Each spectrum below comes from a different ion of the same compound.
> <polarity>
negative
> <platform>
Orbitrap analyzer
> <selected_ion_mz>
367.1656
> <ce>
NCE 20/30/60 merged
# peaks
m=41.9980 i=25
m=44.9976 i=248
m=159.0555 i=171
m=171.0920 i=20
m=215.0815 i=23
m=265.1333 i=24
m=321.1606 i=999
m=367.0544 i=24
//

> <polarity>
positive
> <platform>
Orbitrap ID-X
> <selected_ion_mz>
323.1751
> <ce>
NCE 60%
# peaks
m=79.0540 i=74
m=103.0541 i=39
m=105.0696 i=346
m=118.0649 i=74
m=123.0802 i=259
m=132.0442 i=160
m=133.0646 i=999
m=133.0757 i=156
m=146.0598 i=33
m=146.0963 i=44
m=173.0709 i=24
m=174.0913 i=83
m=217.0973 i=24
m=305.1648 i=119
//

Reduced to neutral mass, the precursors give 322.1674 from 367.1656 as [M+HCOO]-, 322.1678 from 323.1751 as [M+H]+.
Question: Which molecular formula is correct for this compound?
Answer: C20H22N2O2
Question: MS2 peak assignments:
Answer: from the [M+H]+ precursor, 305.1648 C20H21N2O+; 133.0757 C8H9N2+; 133.0646 C9H9O+; 132.0442 C8H6NO+; 105.0696 C8H9+
Question: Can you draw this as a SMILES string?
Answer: Cc1cc(C)cc(C(=O)Nc2cccc(N3CCCCC3=O)c2)c1
